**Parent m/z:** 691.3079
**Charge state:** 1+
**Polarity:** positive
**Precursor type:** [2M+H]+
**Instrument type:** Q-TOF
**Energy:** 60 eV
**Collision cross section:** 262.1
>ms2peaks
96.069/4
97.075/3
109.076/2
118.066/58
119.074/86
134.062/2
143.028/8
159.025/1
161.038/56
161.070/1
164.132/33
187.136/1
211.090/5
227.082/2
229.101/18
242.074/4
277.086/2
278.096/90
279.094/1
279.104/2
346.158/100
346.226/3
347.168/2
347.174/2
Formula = C18H23N3O2S
Precursor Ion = C36H47N6O4S2+
Fragments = 346.158 C18H24N3O2S+, 278.096 C13H16N3O2S+, 119.074 C8H9N+
Rdbe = 9
Smiles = Cc1nn(CC2CCC2)c(C)c1S(=O)(=O)N1CCc2ccccc21
